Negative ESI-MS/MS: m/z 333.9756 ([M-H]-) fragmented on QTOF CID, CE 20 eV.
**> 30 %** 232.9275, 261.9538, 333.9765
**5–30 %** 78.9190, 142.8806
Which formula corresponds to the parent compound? C11H14BrNO4S. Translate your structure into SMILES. Cc1ccc(Br)c(S(=O)(=O)N(C)C(C)C(=O)O)c1.
